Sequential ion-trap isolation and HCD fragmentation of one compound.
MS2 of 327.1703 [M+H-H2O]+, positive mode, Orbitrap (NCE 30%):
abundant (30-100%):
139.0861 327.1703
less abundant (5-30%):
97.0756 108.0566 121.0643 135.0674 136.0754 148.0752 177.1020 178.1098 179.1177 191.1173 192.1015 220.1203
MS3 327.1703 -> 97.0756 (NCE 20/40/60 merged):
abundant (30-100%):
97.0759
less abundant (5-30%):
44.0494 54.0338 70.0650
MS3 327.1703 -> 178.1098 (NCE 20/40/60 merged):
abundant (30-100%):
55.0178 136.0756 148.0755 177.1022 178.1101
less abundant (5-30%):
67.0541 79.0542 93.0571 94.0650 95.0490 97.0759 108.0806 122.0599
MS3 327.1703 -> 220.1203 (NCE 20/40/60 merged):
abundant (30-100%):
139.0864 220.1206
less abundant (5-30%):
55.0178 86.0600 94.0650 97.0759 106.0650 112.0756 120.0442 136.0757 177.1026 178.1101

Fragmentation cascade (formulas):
C19H23N2O3+ -(C14H14O3)-> C5H9N2+
C19H23N2O3+ -(C9H9O2)-> C10H14N2O+
C19H23N2O3+ -(C7H7O)-> C12H16N2O2+
formula	C19H24N2O4
smiles	o1cccc1C(O)CN1CCN(C(=O)COc2ccccc2C)CC1
